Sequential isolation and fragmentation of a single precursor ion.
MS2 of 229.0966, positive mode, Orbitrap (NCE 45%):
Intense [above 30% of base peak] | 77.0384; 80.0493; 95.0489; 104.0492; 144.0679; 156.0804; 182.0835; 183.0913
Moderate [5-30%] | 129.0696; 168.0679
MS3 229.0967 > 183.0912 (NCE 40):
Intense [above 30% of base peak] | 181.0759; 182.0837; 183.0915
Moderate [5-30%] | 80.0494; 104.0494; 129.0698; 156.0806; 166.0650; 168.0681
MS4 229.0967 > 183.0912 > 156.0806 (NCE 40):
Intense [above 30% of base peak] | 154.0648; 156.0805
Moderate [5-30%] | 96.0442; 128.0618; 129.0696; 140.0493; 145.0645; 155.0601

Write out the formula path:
C13H13N2O2+ -(CH2O2)-> C12H11N2+ -(CHN)-> C11H10N+
Adduct	[M+H]+
Formula	C13H12N2O2
Smiles	c1nn(-c2ccccc2)cc1C1CC1C(=O)O
